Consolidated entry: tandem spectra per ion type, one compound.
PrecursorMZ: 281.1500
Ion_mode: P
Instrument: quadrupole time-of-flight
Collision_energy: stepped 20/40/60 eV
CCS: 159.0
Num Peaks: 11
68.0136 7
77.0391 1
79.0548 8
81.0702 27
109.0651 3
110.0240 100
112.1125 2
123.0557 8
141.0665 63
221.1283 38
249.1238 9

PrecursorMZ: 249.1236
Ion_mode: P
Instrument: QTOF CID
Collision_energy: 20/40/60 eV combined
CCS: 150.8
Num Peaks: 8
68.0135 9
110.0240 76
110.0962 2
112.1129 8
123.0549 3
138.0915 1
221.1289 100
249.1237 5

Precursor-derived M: 280.1427 from 281.1500 as [M+H]+, 280.1425 from 249.1236 as [M+H-CH3OH]+.
1. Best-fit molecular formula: C14H20N2O4
2. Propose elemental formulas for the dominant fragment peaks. from the [M+H]+ precursor, 249.1238 C13H17N2O3+, 221.1283 C12H17N2O2+, 141.0665 C6H9N2O2+, 110.0240 C5H4NO2+, 81.0702 C6H9+
3. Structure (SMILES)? COC(=O)C1(N(C)C(=O)c2ncoc2C)CCCCC1
